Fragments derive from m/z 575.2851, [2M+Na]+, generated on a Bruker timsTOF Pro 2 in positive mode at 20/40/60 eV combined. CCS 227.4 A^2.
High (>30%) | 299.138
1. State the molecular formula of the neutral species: C15H20N2O3
